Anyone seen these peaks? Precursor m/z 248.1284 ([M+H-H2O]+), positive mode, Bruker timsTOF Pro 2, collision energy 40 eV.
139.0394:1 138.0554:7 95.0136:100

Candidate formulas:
C14H19NO4 (+1.1 ppm), C12H21F2NOS (+1.9 ppm), C15H15N5 (-4.0 ppm); 12 CHNOPSFCl formulas within 10 ppm
What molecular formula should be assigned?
C14H19NO4
Fragment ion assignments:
138.0554 C7H8NO2+; 95.0136 C5H3O2+
Which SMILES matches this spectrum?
O=C(c1ccoc1)N1CCOCC1C1CCCC1O
